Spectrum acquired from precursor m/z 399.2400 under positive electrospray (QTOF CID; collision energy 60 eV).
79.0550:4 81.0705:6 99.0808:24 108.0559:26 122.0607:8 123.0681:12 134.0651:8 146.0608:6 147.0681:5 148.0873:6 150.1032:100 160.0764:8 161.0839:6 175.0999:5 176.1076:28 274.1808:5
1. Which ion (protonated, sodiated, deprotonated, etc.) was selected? [M+H]+
2. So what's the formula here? C22H30N4O3
3. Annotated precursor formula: C22H31N4O3+
4. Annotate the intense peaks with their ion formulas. 176.1076 C11H14NO+; 150.1032 C8H12N3+; 123.0681 C5H7N4+; 108.0559 C5H6N3+; 99.0808 C6H11O+
5. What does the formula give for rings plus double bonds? 10
6. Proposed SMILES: Cc1ccc(NC2CCCN(c3cnn(C)c3)C2=O)cc1OCC1CCOCC1
7. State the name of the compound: 1-(1-methyl-1H-pyrazol-4-yl)-3-({4-methyl-3-[(oxan-4-yl)methoxy]phenyl}amino)piperidin-2-one
